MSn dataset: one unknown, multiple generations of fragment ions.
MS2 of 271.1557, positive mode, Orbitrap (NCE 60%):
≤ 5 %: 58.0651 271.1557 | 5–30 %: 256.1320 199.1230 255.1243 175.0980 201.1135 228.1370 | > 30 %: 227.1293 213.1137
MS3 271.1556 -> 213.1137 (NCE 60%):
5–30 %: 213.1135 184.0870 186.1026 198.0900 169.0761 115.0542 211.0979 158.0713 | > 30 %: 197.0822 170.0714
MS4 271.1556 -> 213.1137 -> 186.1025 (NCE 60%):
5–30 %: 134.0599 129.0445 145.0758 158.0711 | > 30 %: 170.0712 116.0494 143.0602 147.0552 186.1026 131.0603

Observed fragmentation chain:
C15H19N4O+ -(C3H6O)-> C12H13N4+ -(CHN)-> C11H12N3+
{"adduct": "[M+H-H2O]+", "formula": "C15H20N4O2", "smiles": "CNCCN(C)C(=O)c1cn[nH]c1-c1ccc(OC)cc1"}
